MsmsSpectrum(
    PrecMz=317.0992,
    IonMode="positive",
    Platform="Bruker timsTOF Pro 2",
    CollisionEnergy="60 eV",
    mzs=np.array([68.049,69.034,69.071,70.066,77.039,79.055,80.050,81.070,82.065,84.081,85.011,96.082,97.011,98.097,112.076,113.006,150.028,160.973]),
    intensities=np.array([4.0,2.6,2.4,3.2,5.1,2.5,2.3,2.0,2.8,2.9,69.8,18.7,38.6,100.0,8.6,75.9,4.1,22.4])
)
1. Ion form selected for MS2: [M+H]+
2. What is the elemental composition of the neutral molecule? C13H20N2O3S2
3. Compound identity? N-[(1-acetylpiperidin-4-yl)methyl]-5-methylthiophene-2-sulfonamide
4. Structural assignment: c1cc(C)sc1S(=O)(=O)NCC1CCN(C(C)=O)CC1
